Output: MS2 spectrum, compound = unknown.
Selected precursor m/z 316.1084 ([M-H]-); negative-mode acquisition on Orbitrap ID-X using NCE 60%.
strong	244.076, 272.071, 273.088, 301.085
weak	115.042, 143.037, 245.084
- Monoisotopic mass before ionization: 317.1164
- Determine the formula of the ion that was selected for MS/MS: C19H14N3O2-
- Assign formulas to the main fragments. 301.085 C18H11N3O2-
- Looking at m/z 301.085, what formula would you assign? C18H11N3O2-
- Name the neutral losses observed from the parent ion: CH3 (a methyl radical) to 301.085
- Molecular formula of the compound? C19H15N3O2
- How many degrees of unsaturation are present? 14
- What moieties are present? methoxy, benzene ring, pyrazole, pyrimidine
- Output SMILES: COc1cccc(-c2cc3nc(-c4ccccc4)cc(=O)n3[nH]2)c1
